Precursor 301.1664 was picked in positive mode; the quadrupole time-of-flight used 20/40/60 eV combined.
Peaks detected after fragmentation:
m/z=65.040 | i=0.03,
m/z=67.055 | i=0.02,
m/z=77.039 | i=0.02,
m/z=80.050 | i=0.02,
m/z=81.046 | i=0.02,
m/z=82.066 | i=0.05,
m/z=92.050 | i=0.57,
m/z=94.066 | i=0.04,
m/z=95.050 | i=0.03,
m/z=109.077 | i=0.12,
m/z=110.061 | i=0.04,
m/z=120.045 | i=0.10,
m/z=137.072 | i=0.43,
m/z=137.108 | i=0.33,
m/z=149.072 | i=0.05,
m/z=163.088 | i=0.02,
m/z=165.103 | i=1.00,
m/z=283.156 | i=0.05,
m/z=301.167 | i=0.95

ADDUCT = [M+H]+
FRAGMENTS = 165.103 C9H13N2O+; 137.108 C8H13N2+; 137.072 C7H9N2O+; 109.077 C6H9N2+; 92.050 C6H6N+
FORMULA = C16H20N4O2
RDBE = 9
SMILES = CCc1n[nH]c(=O)c(CNC(=O)c2cccc(C)n2)c1CC
